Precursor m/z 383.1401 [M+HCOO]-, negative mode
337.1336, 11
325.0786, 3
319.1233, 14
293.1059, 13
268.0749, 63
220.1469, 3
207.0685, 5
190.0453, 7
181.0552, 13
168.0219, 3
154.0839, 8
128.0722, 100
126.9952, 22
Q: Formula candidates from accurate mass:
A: C20H19FN2O2 (-3.4 ppm), C10H23ClN8OS (+4.4 ppm), C9H23N8O2PS (+4.9 ppm), C22H23ClO (-5.5 ppm), C17H23ClN2O3 (+6.4 ppm); 53 CHNOPSFCl formulas within 10 ppm
Q: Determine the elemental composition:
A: C17H23ClN2O3
Q: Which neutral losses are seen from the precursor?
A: CH2O2 (formic acid from the adduct) to 337.1336
Q: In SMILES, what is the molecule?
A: O=C(NCc1cc(Cl)ccc1N1CCOCC1)C1CCOCC1
Q: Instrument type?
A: Bruker timsTOF Pro 2
Q: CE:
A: 40 eV
Q: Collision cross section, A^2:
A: 191.9
